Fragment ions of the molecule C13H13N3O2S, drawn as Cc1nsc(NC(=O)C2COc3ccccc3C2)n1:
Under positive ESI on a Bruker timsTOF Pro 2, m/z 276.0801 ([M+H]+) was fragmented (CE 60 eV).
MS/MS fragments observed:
133.066 47 C9H9O+
131.050 23 C9H7O+
116.028 999 C3H6N3S+
115.056 45 C9H7+
105.071 974 C8H9+
103.055 348 C8H7+
91.055 28 C7H7+
89.017 939
79.055 425 C6H7+
77.039 621 C6H5+
75.002 92
74.007 27
Ion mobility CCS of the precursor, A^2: 160.8
